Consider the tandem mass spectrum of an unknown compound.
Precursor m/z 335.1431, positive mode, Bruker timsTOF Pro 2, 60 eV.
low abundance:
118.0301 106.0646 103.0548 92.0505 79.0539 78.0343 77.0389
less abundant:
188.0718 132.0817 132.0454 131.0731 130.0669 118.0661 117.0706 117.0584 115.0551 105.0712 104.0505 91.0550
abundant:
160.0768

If [M+H]+ is correct, the neutral compound is 335.1431 - 1.0073 = 334.1358 Da.
Candidate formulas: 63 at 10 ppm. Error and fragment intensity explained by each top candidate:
C14H23FN2O4S -1.3 ppm, 100%
C17H22N2O3S +2.1 ppm, 100%
C11H23N6O2PS +5.2 ppm, 100%
C14H20F2N2O5 +5.4 ppm, 100%
Although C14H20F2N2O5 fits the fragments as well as C17H22N2O3S does, the formula is C17H22N2O3S (+2.1 ppm, RDBE 8).
Proposed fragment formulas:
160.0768 C10H10NO+, loss of C7H13NO2S
132.0454 C8H6NO+, loss of C9H17NO2S
117.0584 C8H7N+, loss of C9H16NO3S
115.0551 C9H7+, loss of C8H16N2O3S
104.0505 C7H6N+, loss of C10H17NO3S
Substructures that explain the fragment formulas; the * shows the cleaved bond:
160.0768 *c1cccc(N2CCCC2=O)c1
Structure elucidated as CC1(C)CN(C(=O)c2cccc(N3CCCC3=O)c2)CCS1=O; its formula is C17H22N2O3S.
Other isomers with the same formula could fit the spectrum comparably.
